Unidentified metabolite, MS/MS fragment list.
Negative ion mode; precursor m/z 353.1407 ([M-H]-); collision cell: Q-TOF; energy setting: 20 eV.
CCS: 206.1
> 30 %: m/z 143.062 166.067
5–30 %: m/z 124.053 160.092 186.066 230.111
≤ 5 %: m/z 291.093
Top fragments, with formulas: 186.066 C10H8N3O-, 143.062 C9H7N2-. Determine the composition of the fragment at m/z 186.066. C10H8N3O-. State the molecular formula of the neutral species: C19H19FN4O2. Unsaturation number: 12. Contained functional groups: urea, benzene ring, imidazole, aryl fluoride. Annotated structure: CC(NC(=O)N1CCOc2cccc(F)c2C1)c1nc2ccccc2[nH]1.
